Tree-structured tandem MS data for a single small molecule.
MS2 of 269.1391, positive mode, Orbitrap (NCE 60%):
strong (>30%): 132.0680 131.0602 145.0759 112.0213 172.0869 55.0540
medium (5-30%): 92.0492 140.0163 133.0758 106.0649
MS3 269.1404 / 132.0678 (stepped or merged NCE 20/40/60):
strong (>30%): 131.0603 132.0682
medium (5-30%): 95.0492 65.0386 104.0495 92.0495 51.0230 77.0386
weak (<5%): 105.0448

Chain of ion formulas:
C15H17N4O+, minus C7H9N2O gives C8H8N2+
- Which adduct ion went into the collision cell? [M+H]+
- Anyone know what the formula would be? C15H16N4O
- Can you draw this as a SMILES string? C(c1noc(C2(C)CC2)n1)n1c(C)nc2ccccc21
